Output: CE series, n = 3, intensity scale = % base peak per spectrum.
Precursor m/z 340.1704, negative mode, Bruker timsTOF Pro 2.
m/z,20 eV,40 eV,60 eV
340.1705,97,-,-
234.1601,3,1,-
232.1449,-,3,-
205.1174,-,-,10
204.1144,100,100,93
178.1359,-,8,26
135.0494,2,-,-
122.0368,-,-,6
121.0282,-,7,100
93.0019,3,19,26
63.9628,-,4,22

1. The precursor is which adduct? [M-H]-
2. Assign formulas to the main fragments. 204.1144 C11H14N3O-; 178.1359 C10H16N3-; 93.0019 C2H5O2S-; 63.9628 O2S-
3. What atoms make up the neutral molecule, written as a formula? C16H27N3O3S
4. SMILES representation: CC(C)S(=O)(=O)C(C)C(=O)Nc1cc(CC2CCCCC2)n[nH]1
